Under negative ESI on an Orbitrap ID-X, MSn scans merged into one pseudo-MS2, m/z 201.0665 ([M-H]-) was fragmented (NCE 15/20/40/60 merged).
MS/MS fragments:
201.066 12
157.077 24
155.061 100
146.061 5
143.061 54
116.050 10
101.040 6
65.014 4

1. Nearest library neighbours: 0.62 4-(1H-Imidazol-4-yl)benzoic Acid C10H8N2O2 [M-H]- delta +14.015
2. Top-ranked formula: C11H10N2O2
3. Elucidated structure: O=C(O)Cn1cncc1-c1ccccc1
